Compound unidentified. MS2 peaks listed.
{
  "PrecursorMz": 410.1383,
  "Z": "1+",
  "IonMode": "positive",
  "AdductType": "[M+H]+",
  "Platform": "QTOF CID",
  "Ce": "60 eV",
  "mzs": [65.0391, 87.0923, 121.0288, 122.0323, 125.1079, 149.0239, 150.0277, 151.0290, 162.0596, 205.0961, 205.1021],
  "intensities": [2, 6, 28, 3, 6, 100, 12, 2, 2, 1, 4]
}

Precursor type [M+H]+; M(neutral) = 410.1383 - 1.0073 = 409.1310 Da.
Considering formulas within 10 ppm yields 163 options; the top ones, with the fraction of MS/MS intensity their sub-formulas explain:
C16H17F2N7O4 0.0 ppm, 100%
C14H19F4N7OS +0.6 ppm, 99%
C18H23N3O6S +0.7 ppm, 100%
C16H25F2N3O3S2 +1.2 ppm, 99%
C17H21FN5O4P -1.2 ppm, 100%
Coverage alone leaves C18H23N3O6S and C16H17F2N7O4 tied. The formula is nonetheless C18H23N3O6S (+0.7 ppm, RDBE 9).
Top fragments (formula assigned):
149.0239 C8H5O3+, loss of C10H19N3O3S
125.1079 C7H13N2+, loss of C11H11NO6S
121.0288 C7H5O2+, loss of C11H19N3O4S
87.0923 C4H11N2+, loss of C14H13NO6S
Assign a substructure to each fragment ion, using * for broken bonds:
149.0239 *C(=O)c1ccc2c(c1)OCO2
121.0288 *c1ccc2c(c1)OCO2
87.0923 *N1CCN(*)CC1
Solution: N-{2-[4-(1,1-dioxo-1lambda6-thiolan-3-yl)piperazin-1-yl]-2-oxoethyl}-1,3-dioxaindane-5-carboxamide (C18H23N3O6S), SMILES O=C(NCC(=O)N1CCN(C2CCS(=O)(=O)C2)CC1)c1ccc2c(c1)OCO2.
